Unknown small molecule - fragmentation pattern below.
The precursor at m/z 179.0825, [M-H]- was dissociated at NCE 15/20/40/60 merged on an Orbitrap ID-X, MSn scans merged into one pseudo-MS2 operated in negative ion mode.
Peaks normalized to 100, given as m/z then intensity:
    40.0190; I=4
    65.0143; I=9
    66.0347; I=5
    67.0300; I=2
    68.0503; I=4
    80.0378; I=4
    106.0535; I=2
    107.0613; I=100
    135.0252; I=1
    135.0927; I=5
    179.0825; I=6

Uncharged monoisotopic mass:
180.0899
Formula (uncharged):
C9H12N2O2
SMILES:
CCn1nc(C2CC2)cc1C(=O)O
